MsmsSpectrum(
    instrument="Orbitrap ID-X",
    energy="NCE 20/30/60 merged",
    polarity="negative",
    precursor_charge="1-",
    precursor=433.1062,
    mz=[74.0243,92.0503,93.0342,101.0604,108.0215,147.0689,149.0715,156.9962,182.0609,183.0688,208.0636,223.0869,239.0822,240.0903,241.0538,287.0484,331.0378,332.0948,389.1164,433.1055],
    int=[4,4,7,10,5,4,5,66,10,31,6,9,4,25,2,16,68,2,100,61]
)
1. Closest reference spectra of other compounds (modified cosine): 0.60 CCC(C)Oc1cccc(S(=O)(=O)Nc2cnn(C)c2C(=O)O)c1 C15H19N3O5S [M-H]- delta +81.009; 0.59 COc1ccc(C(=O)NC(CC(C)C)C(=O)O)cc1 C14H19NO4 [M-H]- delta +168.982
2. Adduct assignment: [M-H]-
3. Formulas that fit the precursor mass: C19H23ClF3N2O2P (-0.7 ppm), C20H22N2O7S (-3.0 ppm), C12H23FN4O10S (+3.6 ppm); 141 CHNOPSFCl formulas within 5 ppm
4. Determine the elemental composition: C20H22N2O7S
5. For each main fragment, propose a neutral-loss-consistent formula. 389.1164 C19H21N2O5S-, 331.0378 C15H11N2O5S-, 287.0484 C14H11N2O3S-, 156.9962 C6H5O3S-, 149.0715 C8H9N2O-, 101.0604 C5H9O2-, 93.0342 C6H5O-, 74.0243 C2H4NO2-
6. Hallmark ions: 74.0243 = glycinate
7. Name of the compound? Sivelestat
8. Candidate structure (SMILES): CC(C)(C)C(=O)Oc1ccc(S(=O)(=O)Nc2ccccc2C(=O)NCC(=O)O)cc1
